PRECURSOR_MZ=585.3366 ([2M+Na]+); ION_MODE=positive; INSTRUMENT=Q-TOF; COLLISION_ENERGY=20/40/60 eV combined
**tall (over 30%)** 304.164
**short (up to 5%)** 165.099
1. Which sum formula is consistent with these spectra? C14H23N3O3
2. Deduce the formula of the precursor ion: C28H46N6NaO6+
3. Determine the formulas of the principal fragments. 304.164 C14H23N3NaO3+
4. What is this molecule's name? 1-{2-[(3,5-dimethyl-1H-pyrazol-1-yl)methyl]morpholin-4-yl}-2-ethoxyethan-1-one
5. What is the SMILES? CCOCC(=O)N1CCOC(Cn2nc(C)cc2C)C1
